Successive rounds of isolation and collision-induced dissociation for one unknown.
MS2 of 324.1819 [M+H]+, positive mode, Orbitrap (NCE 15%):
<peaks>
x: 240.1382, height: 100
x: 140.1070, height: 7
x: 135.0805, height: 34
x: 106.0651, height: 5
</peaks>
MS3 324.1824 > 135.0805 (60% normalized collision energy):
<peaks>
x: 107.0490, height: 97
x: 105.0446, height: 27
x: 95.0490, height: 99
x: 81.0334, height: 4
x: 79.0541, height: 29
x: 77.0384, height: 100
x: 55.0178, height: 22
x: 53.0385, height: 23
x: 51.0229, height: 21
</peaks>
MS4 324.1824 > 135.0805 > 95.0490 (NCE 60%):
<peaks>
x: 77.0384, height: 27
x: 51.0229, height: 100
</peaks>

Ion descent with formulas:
C18H22N5O+ -(C9H11N5)-> C9H11O+ -(C3H4)-> C6H7O+
Which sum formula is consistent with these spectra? C18H21N5O
Proposed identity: N-{4-[(4-ethoxybenzyl)amino]benzyl}-1H-1,2,4-triazol-5-amine
Candidate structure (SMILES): CCOc1ccc(CNc2ccc(CNc3ncn[nH]3)cc2)cc1
